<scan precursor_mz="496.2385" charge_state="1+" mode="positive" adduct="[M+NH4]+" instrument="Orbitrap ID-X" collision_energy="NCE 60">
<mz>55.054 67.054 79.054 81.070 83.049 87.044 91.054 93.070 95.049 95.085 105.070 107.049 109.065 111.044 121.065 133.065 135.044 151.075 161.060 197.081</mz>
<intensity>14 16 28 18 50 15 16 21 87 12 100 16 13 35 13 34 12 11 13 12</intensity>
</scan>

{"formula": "C21H34O12", "smiles": "CC(C)CC(=O)OC1OC=C(COC2OC(CO)C(O)C(O)C2O)C2CC(O)C(O)(CO)C12", "name": "Kanokoside B", "main_family": "Adoxaceae"}
